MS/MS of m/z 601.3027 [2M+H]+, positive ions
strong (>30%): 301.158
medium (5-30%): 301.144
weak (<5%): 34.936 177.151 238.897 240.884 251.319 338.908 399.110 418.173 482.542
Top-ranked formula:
C17H20N2O3
What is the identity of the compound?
5-(2,2-dimethyl-4-phenylpyrrolidine-1-carbonyl)-3-methoxy-1,2-oxazole
Enter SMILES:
COc1cc(C(=O)N2CC(c3ccccc3)CC2(C)C)on1
Which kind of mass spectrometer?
Bruker timsTOF Pro 2
Which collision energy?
20 eV
CCS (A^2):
246.2
